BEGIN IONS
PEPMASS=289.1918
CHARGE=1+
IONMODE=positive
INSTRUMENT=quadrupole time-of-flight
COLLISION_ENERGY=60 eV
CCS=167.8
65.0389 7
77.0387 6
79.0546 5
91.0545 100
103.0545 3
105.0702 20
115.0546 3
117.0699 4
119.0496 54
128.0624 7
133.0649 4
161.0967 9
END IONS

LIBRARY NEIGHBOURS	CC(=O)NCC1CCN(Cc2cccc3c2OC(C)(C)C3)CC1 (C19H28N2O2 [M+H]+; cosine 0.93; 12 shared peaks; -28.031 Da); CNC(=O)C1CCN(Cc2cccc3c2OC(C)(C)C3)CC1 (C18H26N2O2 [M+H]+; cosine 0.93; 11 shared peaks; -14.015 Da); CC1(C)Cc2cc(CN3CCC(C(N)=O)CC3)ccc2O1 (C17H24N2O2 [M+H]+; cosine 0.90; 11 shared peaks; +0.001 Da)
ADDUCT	[M+H]+
FORMULA	C17H24N2O2
FRAGMENTS	119.0496 C8H7O+, 105.0702 C8H9+, 91.0545 C7H7+
DIAGNOSTIC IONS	91.0545 = benzyl/tropylium, 77.0387 = phenyl
SMILES	CC1(C)Cc2cccc(CN3CCCC(C(N)=O)C3)c2O1
